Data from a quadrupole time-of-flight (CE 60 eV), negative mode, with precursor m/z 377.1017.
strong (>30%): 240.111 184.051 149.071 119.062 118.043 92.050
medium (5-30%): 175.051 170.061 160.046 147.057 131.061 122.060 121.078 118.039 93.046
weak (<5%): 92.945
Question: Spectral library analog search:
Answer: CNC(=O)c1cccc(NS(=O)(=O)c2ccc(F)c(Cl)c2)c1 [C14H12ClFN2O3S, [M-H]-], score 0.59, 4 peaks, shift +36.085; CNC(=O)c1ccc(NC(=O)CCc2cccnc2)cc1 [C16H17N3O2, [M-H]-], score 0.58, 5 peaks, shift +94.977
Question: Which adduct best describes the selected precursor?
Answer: [M+Cl]-
Question: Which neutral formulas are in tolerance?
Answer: C13H23FO9 (-0.9 ppm), C17H18N4O4 (-1.5 ppm), C11H24Cl2N6O2 (-4.3 ppm), C7H19ClF4N8O (+4.8 ppm); 65 CHNOPSFCl formulas within 10 ppm
Question: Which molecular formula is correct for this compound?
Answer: C17H18N4O4
Question: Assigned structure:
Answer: O=C(O)CNC(=O)c1ccc(NC(=O)c2cnn3c2CCCC3)cc1
